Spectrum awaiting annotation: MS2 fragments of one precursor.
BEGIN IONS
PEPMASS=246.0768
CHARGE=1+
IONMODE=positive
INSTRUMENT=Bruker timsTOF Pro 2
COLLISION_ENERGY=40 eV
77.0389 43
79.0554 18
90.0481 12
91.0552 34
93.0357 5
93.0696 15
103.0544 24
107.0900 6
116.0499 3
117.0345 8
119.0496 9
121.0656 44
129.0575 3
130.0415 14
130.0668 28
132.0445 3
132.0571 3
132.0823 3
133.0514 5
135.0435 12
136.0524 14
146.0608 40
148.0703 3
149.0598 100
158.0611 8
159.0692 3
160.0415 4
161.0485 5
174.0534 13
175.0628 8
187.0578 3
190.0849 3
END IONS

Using [M+H-CH3OH]+, the arithmetic 246.0768 + 31.0189 gives 277.0957 Da for M.
Within 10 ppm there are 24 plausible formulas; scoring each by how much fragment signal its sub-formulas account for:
C14H15NO5 +2.6 ppm, 94%
C9H16ClN5O3 +5.7 ppm, 85%
C8H16N5O4P +6.3 ppm, 97%
C12H12FN5O2 -6.4 ppm, 95%
C13H16N3O2P -8.2 ppm, 90%
Fragment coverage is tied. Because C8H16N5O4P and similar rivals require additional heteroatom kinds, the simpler C14H15NO5 is chosen (+2.6 ppm; RDBE 8).
Key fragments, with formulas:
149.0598 C9H9O2+, loss of C4H3NO2
146.0608 C9H8NO+, loss of C4H4O3
130.0668 C9H8N+, loss of C4H4O4
121.0656 C8H9O+, loss of C5H3NO3
103.0544 C8H7+, loss of C5H5NO4
91.0552 C7H7+, loss of C6H5NO4; benzyl/tropylium
77.0389 C6H5+, loss of C7H7NO4; phenyl
Product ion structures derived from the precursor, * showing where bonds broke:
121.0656 *Cc1cccc(OC)c1*
Structure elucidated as COC(=O)Cc1cccc(OC)c1OCc1ccon1; its formula is C14H15NO5.
